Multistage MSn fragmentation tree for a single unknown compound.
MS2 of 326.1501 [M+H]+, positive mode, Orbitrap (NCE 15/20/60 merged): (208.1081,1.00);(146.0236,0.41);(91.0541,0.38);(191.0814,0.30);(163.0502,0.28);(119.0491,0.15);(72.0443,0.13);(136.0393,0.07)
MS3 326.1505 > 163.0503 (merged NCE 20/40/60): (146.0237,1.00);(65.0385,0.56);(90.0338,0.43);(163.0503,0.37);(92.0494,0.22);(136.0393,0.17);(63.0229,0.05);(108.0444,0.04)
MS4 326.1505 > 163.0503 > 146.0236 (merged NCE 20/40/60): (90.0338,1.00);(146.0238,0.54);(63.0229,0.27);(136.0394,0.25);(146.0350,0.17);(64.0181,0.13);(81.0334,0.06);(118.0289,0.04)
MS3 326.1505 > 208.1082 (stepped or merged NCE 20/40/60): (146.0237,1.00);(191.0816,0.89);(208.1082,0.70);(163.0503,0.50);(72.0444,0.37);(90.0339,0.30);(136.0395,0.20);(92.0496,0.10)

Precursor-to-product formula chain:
C18H20N3O3+ -(C10H13NO)-> C8H7N2O2+ -(H3N)-> C8H4NO2+
C18H20N3O3+ -(C8H6O)-> C10H14N3O2+
What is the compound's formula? C18H19N3O3. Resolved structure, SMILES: CN(C)C(=O)c1cccc(NC(=O)NC2COc3ccccc32)c1.
